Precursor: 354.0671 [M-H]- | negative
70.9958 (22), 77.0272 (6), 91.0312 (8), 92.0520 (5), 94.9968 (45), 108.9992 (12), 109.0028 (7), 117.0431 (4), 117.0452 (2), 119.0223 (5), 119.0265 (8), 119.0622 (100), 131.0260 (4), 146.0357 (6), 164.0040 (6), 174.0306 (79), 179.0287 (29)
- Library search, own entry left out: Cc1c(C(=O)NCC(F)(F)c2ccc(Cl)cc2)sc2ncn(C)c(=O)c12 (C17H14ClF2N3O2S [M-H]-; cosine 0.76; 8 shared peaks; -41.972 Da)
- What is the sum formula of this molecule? C16H13N5O3S
- What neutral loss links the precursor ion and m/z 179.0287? C8H5N3O2
- Compound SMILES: Cc1c(C(=O)Nc2ccc3[nH]c(=O)[nH]c3c2)sc2ncn(C)c(=O)c12
- Which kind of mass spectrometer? Bruker timsTOF Pro 2
- CE: 60 eV
- Collision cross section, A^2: 186.5
